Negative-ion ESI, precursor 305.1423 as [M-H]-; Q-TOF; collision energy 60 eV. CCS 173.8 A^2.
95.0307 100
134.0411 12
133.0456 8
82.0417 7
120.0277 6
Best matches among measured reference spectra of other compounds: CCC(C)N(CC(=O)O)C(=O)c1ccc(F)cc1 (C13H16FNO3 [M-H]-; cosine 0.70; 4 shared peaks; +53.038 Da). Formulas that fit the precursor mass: C15H19FN4O2 (+1.2 ppm), C15H27FOS2 (+2.7 ppm), C10H20ClFN8 (+4.0 ppm), C15H22N4OS (-6.1 ppm), C8H16F2N10O (+6.3 ppm); 27 CHNOPSFCl formulas within 10 ppm. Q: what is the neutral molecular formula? C15H19FN4O2. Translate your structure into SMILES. Cn1cc(CN(CCCC(=O)O)Cc2ccc(F)cc2)nn1.
